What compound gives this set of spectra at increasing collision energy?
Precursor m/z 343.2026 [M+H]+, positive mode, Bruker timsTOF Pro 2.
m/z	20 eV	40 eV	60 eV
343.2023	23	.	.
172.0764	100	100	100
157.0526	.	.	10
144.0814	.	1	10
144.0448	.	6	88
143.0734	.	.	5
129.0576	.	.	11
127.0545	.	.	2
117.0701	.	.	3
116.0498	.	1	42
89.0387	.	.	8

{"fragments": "172.0764 C11H10NO+; 157.0526 C10H7NO+; 144.0448 C9H6NO+; 129.0576 C9H7N+; 116.0498 C8H6N+", "formula": "C20H26N2O3", "smiles": "C(=O)(c1cn(CC)c2ccccc12)N1CCCC1C1COCCC1O"}
